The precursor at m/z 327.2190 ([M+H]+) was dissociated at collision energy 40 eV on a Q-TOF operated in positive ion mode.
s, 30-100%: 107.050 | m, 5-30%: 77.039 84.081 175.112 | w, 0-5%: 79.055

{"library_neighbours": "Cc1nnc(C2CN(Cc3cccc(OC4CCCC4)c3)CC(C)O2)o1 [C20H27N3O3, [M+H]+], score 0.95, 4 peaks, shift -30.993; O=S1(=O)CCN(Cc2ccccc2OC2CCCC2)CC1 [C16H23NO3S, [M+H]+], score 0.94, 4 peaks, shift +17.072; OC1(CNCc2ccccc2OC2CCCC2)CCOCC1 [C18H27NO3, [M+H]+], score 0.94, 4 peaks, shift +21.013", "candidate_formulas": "C9H27FN10S (-2.3 ppm), C11H28ClFN8 (+2.4 ppm), C19H26N4O (+3.3 ppm), C16H30N4OS (-7.1 ppm), C12H23FN10 (+8.0 ppm); 19 CHNOPSFCl formulas within 10 ppm", "formula": "C19H26N4O", "precursor_ion": "C19H27N4O+", "fragments": "175.112 C12H15O+; 107.050 C7H7O+; 84.081 C5H10N+", "groups": "tertiary amine, benzene ring, piperidine", "smiles": "c1cc(CN2CCCC(n3cncn3)C2)cc(OC2CCCC2)c1", "name": "1-{[3-(cyclopentyloxy)phenyl]methyl}-3-(1H-1,2,4-triazol-1-yl)piperidine"}
